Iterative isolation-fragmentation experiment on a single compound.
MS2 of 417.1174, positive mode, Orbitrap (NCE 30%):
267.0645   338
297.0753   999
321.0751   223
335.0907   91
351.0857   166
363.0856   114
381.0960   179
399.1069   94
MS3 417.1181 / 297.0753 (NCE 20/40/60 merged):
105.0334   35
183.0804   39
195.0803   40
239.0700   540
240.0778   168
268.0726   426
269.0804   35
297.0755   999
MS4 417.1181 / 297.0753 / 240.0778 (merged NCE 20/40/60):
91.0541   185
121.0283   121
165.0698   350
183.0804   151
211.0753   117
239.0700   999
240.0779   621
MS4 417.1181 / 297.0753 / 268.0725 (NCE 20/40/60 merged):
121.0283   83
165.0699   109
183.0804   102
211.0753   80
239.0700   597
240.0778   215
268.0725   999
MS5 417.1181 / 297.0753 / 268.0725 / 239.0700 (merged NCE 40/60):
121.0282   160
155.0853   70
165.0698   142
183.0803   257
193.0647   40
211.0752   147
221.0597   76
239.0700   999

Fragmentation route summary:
C21H21O9+, minus C4H8O4 gives C17H13O5+, minus C2HO2 gives C15H12O3+
C21H21O9+, minus C4H8O4 gives C17H13O5+, minus CHO gives C16H12O4+, minus CHO gives C15H11O3+
Anyone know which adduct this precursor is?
[M+H]+
Give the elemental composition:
C21H20O9
Give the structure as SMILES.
c1(=O)c(-c2ccc(O)cc2)coc2c(C3OC(CO)C(O)C(O)C3O)c(O)ccc12
Name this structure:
Puerarin
Occurrence, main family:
Fabaceae
